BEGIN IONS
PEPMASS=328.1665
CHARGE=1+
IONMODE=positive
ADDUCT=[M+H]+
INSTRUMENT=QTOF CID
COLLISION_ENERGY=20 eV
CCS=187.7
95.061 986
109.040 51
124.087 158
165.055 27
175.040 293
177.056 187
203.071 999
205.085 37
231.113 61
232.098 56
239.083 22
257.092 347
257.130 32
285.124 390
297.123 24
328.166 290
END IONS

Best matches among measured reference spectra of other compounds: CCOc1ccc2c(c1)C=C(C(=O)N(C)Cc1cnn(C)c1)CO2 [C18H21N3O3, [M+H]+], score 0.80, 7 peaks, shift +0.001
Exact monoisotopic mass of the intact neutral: 327.1583
Which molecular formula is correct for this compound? C18H21N3O3
Interpreted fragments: 232.098 C13H14NO3+; 205.085 C12H13O3+; 203.071 C12H11O3+; 177.056 C10H9O3+; 175.040 C10H7O3+; 124.087 C6H10N3+; 95.061 C5H7N2+
Which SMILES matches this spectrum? CCOc1cccc2c1OCC(C(=O)N(C)Cc1cnn(C)c1)=C2
